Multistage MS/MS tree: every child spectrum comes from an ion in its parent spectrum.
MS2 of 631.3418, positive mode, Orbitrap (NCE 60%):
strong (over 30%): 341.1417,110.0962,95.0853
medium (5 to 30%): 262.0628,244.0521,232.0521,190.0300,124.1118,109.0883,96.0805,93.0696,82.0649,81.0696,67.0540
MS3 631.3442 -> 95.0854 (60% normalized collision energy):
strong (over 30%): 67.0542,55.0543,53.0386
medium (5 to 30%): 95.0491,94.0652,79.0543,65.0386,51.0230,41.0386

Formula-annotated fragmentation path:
C32H48FN6O4S+ -(C25H37FN6O4S)-> C7H11+
- Determine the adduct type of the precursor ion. [M+H]+
- What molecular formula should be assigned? C32H47FN6O4S
- What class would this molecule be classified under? Organic oxygen compounds > Organooxygen compounds > Ethers
- Structure, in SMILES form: N1(CC2CCC(NS(C)(=O)=O)CC2)CCC2(CC1)CN(c1ncncc1Oc1ccc(F)cc1C(=O)N(C(C)C)C(C)C)C2
